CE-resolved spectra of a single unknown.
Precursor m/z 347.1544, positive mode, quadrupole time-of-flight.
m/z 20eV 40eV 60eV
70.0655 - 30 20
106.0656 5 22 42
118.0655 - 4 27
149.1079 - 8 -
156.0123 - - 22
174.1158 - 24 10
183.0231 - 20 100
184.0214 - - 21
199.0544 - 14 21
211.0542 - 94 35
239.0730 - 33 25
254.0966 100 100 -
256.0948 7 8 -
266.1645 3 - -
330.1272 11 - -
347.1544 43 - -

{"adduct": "[M+H]+", "formula": "C17H22N4O2S", "smiles": "c1cc(S(N)(=O)=O)ccc1N1CCN(CCc2ccncc2)CC1", "name": "4-{4-[2-(pyridin-4-yl)ethyl]piperazin-1-yl}benzene-1-sulfonamide"}
